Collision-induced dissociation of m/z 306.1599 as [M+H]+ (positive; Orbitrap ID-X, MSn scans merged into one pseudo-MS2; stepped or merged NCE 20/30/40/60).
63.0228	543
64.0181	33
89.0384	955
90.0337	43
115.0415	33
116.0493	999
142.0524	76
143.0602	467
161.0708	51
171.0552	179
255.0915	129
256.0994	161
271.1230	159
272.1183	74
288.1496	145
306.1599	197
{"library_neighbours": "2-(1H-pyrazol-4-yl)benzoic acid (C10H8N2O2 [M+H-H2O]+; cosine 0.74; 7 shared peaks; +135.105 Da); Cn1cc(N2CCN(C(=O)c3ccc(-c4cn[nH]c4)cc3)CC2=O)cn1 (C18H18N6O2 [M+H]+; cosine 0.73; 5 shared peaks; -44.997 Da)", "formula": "C19H19N3O", "fragments": "271.1230 C19H15N2+; 256.0994 C18H12N2+; 171.0552 C10H7N2O+; 143.0602 C9H7N2+; 116.0493 C8H6N+", "smiles": "c12ccccc1cc(C(=O)Nc1c(C)cc(C)cc1C)c(N)n2", "name": "2-amino-N-(2,4,6-trimethylphenyl)quinoline-3-carboxamide"}
